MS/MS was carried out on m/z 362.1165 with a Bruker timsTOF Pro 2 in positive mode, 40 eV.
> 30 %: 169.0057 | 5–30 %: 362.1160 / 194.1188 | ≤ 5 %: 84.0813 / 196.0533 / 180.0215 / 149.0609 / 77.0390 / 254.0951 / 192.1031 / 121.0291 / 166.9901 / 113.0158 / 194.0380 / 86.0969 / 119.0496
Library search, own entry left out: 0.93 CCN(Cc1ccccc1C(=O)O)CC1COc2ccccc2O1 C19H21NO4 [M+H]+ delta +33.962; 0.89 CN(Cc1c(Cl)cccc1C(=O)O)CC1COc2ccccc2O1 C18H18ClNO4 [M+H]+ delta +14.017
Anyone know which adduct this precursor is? [M+H]+
Exact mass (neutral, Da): 361.1081
Which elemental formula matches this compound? C19H20ClNO4
Elucidated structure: c1ccc(C(=O)O)c(CN(CC)CC2COc3ccccc3O2)c1Cl
